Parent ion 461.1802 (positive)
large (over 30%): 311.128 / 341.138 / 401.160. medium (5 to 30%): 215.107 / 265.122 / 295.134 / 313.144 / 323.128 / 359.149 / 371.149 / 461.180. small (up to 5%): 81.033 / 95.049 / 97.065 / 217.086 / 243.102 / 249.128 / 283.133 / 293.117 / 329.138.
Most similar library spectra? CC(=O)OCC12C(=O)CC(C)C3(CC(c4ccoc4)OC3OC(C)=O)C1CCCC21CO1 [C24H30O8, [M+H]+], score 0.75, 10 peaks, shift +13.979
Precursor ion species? [M+H]+
Molecule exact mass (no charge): 460.1733
Which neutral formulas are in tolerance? C19H35Cl2FN2O3S (-0.1 ppm), C24H28O9 (-0.9 ppm), C20H25ClN8O3 (-1.9 ppm), C18H34Cl2N2O7 (-3.0 ppm); 133 CHNOPSFCl formulas within 5 ppm
Molecular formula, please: C24H28O9
Write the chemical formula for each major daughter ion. 401.160 C22H25O7+; 371.149 C21H23O6+; 359.149 C20H23O6+; 341.138 C20H21O5+; 323.128 C20H19O4+; 313.144 C19H21O4+; 311.128 C19H19O4+; 215.107 C14H15O2+
Characteristic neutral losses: C2H4O2 (acetic acid) to 401.160
Structural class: Terpene lactones
What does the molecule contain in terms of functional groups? ester; lactone; ketone; furan; epoxide
Inferred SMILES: CC(=O)OCC12C(=O)CC(C)C3(CC(c4ccoc4)OC3=O)C1CCC(OC(C)=O)C21CO1
Which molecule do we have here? Teucryeminone
Primary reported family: Lamiaceae
MS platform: Orbitrap ID-X
Which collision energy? 15% (normalized)
